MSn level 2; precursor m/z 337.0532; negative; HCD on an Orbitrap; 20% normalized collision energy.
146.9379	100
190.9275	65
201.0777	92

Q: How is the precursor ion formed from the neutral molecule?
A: [M+Cl]-
Q: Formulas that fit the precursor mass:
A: C8H13F3N4O5 (0.0 ppm), C14H14N4O2S (+0.2 ppm), C12H8F2N8 (-0.7 ppm), C10H19FO7S (+0.8 ppm); 26 CHNOPSFCl formulas within 5 ppm
Q: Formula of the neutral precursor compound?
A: C14H14N4O2S
Q: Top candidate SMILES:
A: O=C(CC1CSc2nccc(=O)n21)NCc1cccnc1
